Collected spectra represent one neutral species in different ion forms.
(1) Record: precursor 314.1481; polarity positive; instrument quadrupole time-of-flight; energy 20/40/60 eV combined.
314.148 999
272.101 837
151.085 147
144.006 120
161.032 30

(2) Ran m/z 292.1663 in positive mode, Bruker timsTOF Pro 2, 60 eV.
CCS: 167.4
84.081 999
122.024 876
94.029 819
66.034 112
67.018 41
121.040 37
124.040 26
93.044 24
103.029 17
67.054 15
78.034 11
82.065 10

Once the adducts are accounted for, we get 291.1589 from 314.1481 as [M+Na]+; 291.1590 from 292.1663 as [M+H]+.
Determine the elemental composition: C15H21N3O3. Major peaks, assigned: from the [M+H]+ precursor, 122.024 C6H4NO2+; 94.029 C5H4NO+; 84.081 C5H10N+; 67.018 C4H3O+; 66.034 C4H4N+. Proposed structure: O=C1NCCCCC1NC(=O)c1cccnc1OC(C)C.
